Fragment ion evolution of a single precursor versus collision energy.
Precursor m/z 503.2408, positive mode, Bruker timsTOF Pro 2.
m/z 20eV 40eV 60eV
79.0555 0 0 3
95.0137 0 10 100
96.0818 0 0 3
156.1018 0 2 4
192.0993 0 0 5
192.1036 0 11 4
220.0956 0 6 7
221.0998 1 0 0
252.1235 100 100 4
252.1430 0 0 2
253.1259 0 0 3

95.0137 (C5H3O2+) becomes the base peak at high energy, while 252.1235 (C13H18NO4+) holds that role at low energy.
ADDUCT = [2M+H]+
FRAGMENTS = 252.1235 C13H18NO4+; 192.1036 C11H14NO2+; 95.0137 C5H3O2+
FORMULA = C13H17NO4
SMILES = O=C(c1ccoc1)N1CCC(C(=O)OC)C(C)C1
